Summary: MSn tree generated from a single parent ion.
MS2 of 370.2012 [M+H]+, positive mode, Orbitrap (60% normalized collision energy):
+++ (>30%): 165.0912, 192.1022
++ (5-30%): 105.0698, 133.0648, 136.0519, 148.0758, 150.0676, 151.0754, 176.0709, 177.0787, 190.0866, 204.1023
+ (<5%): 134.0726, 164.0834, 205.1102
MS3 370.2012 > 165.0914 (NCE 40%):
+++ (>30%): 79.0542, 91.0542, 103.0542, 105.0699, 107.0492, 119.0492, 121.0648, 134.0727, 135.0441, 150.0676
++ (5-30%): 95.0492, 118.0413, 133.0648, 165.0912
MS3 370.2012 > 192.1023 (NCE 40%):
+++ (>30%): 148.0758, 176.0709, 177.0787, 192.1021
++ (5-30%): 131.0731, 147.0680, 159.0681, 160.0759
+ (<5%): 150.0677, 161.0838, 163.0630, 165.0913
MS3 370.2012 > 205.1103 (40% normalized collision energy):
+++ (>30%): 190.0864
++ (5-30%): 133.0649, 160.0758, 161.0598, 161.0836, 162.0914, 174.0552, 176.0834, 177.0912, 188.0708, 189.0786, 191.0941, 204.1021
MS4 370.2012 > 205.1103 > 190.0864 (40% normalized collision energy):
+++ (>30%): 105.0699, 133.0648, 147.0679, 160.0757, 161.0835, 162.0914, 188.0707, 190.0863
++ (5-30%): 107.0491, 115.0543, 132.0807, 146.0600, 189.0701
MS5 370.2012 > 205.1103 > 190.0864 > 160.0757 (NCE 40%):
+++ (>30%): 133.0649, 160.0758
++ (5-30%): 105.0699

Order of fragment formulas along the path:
C22H28NO4+ -(C12H15NO2)-> C10H13O2+
C22H28NO4+ -(C11H14O2)-> C11H14NO2+
C22H28NO4+ -(C10H13O2)-> C12H15NO2+ -(CH3)-> C11H12NO2+ -(CH2O)-> C10H10NO+
Top-ranked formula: C22H27NO4
Class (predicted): Alkaloids and derivatives / Protoberberine alkaloids and derivatives
Which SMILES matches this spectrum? COc1cc2c(cc1OC)C1C(C)c3ccc(OC)c(OC)c3CN1CC2
Can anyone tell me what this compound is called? Corydaline
Family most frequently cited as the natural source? Papaveraceae
